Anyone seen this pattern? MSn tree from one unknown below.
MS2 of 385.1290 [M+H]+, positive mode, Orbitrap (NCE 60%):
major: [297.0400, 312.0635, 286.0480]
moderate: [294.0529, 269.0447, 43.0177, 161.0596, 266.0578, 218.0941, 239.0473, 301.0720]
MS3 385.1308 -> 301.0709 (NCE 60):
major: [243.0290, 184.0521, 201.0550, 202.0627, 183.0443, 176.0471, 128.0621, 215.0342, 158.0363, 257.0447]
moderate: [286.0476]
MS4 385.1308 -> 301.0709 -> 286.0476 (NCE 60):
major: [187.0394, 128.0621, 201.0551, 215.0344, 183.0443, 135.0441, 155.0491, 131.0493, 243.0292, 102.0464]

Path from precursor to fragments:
C21H21O7+ -(C5H8O)-> C16H13O6+ -(CH3)-> C15H10O6+
Q: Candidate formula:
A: C21H20O7
Q: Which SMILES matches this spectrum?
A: c12c(c(OC)c3oc4cccc(OC)c4c(=O)c3c1O)OC1(C)CCCC2O1
